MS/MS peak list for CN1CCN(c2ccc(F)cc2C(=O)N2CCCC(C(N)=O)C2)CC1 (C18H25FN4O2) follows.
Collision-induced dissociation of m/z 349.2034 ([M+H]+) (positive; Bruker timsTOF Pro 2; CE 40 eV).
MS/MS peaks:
strong (>30%): 86.061 [C4H8NO+] 150.072 [C9H9FN+] 178.067 [C10H9FNO+] 192.083 [C11H11FNO+] 203.099 [C12H12FN2+] 221.110 [C12H14FN2O+]
medium (5-30%): 135.050 [C8H6FN+] 148.057 [C9H7FN+] 162.072 [C10H9FN+] 164.052 [C9H7FNO+] 164.088 [C10H11FN+] 175.033 176.040 [C9H5FN2O+] 176.088 [C11H11FN+] 193.114 [C11H14FN2+] 206.086 [C11H11FN2O+]
Ion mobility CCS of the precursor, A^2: 176.4
